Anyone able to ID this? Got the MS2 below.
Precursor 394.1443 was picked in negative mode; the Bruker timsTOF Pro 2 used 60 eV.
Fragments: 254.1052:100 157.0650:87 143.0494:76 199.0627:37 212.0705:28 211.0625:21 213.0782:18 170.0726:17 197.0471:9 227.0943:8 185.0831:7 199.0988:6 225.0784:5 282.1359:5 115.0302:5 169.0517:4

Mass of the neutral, [M-H]- basis: 394.1443 + 1.0073 = 395.1516 Da
Accurate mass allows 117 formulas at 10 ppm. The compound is C21H22ClN5O (+0.7 ppm, 13 rings plus double bonds).
Peak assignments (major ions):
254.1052 C13H12N5O-, loss of C8H9Cl
211.0625 C11H7N4O-, loss of C10H14ClN
199.0627 C10H7N4O-, loss of C11H14ClN
157.0650 C11H9O-, loss of C10H12ClN5
143.0494 C10H7O-, loss of C11H14ClN5
Assign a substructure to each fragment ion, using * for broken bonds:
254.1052 *N1CCN(C(=O)c2ccc(-c3ncn[nH]3)cc2)CC1
All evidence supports C21H22ClN5O with the connectivity CC(c1ccccc1Cl)N1CCN(C(=O)c2ccc(-c3ncn[nH]3)cc2)CC1.
